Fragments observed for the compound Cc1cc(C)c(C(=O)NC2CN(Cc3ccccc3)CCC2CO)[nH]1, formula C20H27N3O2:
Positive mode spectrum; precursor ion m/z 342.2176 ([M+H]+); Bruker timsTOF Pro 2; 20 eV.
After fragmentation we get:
<pre>
91.0550   4
122.0604   20
186.1284   6
203.1553   2
204.1387   54
221.1654   87
247.1446   57
325.1915   13
342.2181   100
</pre>
CCS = 191.5
